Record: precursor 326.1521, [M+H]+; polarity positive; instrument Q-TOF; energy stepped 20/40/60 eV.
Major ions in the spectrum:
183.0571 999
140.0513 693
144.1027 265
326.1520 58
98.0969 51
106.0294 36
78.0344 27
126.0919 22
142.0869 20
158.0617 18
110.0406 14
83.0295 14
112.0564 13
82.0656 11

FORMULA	C15H20FN3O4
SMILES	COc1ccnc(CNC(=O)N2CCC(C)(C(=O)O)CC2)c1F
